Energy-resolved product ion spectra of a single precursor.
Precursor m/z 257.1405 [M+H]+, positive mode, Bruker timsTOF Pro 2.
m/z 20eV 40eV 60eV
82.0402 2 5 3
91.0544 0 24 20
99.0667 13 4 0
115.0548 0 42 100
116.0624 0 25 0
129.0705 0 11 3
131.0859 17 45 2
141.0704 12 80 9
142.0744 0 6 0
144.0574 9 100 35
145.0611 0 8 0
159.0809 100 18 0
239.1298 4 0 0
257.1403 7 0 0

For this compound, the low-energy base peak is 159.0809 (C11H11O+) and the high-energy base peak is 115.0548 (C9H7+).
Note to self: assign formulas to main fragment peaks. 159.0809 C11H11O+, 141.0704 C11H9+, 131.0859 C10H11+, 129.0705 C10H9+, 116.0624 C9H8+, 115.0548 C9H7+, 99.0667 C3H7N4+, 91.0544 C7H7+
Suggest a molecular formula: C14H16N4O
Tentative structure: Cc1ccccc1C1CC1C(=O)NCc1nnc[nH]1
